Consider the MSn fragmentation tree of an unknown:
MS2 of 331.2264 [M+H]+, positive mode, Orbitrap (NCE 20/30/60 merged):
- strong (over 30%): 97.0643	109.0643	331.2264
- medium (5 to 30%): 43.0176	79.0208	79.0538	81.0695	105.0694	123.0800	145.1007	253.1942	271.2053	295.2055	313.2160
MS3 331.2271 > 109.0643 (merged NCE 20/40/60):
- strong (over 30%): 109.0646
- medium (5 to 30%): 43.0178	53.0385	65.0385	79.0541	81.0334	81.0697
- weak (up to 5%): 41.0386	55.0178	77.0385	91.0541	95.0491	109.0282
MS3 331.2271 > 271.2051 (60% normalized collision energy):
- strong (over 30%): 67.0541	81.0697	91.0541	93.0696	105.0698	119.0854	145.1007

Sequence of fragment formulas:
C21H31O3+ -(C14H22O2)-> C7H9O+
C21H31O3+ -(C2H4O2)-> C19H27O+
Question: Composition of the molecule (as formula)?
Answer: C21H30O3
Question: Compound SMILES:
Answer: CC(=O)C1(O)CCC2C3CCC4=CC(=O)CCC4(C)C3CCC21C
Question: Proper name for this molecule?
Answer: hydroxyprogesterone
